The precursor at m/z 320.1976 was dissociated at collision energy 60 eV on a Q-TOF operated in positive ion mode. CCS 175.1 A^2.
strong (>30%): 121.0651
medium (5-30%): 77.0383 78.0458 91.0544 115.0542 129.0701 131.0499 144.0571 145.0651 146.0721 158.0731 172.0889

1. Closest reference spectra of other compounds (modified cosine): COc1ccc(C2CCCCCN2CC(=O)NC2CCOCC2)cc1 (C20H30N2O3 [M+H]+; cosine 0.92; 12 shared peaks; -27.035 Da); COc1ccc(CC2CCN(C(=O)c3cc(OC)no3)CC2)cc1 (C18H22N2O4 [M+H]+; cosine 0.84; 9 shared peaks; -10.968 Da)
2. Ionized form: [M+H]+
3. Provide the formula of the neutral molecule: C17H25N3O3
4. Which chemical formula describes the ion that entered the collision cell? C17H26N3O3+
5. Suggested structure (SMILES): COc1ccc(C2CCCCCN2CCC(=O)NC(N)=O)cc1
